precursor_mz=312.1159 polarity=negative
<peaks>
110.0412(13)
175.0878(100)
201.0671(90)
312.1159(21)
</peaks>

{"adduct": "[M-H]-", "formula": "C17H16FN3O2", "fragments": "201.0671 C11H9N2O2-; 175.0878 C10H11N2O-; 110.0412 C6H5FN-", "smiles": "c1cc(NC(=O)Nc2ccc(F)cc2)cc2c1N(CC)C(=O)C2", "instrument": "Orbitrap ID-X", "collision_energy": "NCE 15%"}
